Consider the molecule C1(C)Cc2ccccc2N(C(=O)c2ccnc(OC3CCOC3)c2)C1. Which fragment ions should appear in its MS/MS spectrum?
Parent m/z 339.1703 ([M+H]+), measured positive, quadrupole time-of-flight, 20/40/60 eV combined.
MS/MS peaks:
(339.1707, 32)
(269.1292, 100)
(241.1344, 5)
(227.1059, 11)
(226.0871, 7)
(199.0872, 9)
(147.1045, 7)
(146.0970, 9)
(122.0242, 11)
(96.0442, 5)
(95.0367, 12)
(94.0288, 6)
